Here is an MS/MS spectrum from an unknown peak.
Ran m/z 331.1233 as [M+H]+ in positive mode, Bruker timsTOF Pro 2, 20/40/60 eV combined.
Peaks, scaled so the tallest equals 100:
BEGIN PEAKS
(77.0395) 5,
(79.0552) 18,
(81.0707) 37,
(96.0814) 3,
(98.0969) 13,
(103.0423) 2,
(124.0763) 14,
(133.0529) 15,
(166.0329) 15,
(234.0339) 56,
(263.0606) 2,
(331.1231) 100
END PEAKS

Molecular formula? C16H18N4O2S. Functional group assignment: methoxy, urea, benzene ring. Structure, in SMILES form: c1c(OC)cccc1-c1nsc(NC(=O)N2CCC=C(C)C2)n1.
